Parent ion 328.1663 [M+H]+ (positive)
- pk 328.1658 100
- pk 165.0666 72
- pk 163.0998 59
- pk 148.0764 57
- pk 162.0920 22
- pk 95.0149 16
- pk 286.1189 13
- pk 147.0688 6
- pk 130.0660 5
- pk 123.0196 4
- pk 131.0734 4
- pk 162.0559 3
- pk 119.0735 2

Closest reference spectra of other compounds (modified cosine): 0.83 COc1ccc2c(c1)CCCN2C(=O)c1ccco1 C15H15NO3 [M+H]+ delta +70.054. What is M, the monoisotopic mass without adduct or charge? 327.1583. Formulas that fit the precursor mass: C11H27ClN5O2P (-0.2 ppm), C18H21N3O3 (+2.2 ppm), C15H28ClF2NS (-2.7 ppm); 36 CHNOPSFCl formulas within 10 ppm. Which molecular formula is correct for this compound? C18H21N3O3. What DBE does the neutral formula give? 10. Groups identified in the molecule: amide, methoxy, benzene ring. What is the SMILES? C(=O)(c1ccc(=O)n(CCC)n1)N1CCCc2cc(OC)ccc21. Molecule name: 6-(6-methoxy-1,2,3,4-tetrahydroquinoline-1-carbonyl)-2-propyl-2,3-dihydropyridazin-3-one. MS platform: Bruker timsTOF Pro 2. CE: 20/40/60 eV combined. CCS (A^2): 179.5.
